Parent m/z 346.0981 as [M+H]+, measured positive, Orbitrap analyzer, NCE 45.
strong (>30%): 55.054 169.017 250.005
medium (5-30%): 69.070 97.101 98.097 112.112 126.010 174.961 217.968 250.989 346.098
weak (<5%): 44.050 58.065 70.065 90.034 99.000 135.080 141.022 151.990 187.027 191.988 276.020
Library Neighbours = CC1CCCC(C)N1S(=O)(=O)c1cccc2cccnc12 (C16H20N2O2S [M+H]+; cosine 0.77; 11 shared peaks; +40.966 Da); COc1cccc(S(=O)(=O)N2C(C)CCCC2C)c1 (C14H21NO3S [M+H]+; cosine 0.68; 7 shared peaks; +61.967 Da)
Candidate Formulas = C14H20ClN3O3S (-1.6 ppm), C11H23NO7S2 (-2.2 ppm), C13H12FN9S (-3.5 ppm); 44 CHNOPSFCl formulas within 5 ppm
Formula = C14H20ClN3O3S
Fragments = 250.005 C7H9ClN3O3S+, 169.017 C7H6ClN2O+, 112.112 C7H14N+, 98.097 C6H12N+, 55.054 C4H7+
Class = Benzenesulfonamides
Smiles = CC1CCCC(C)N1NC(=O)c1ccc(Cl)c(S(N)(=O)=O)c1
Name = clopamide
